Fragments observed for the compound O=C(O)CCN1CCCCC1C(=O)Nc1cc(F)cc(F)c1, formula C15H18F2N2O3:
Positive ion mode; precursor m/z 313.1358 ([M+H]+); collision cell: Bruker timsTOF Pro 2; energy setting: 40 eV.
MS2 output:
S >30%: 156.1027 [C8H14NO2+] / 96.0812 [C6H10N+]. M 5-30%: 84.0815 [C5H10N+]. W <5%: 128.0710 [C6H10NO2+] / 114.0918 [C6H12NO+] / 142.0466 [C7H6F2N+].
CCS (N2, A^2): 173.5
